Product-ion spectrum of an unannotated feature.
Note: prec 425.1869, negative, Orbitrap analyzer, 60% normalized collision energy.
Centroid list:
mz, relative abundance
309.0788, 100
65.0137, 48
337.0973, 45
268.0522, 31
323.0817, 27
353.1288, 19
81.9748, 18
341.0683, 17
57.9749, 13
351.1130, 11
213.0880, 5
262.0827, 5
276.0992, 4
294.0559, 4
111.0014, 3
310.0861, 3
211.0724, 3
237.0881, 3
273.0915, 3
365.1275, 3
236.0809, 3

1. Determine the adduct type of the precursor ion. [M-H]-
2. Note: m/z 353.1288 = C16H17N8S-
3. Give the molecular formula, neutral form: C20H26N8OS
4. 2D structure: CCN(Cc1cc(Nc2nc(C)cn3c(-c4cn[nH]c4)cnc23)sn1)C(C)(C)CO
